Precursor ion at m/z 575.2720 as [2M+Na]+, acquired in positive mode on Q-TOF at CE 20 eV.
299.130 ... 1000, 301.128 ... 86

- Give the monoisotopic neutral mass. 276.1409
- What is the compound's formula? C14H20N4S
- Give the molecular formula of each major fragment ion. 299.130 C14H20N4NaS+
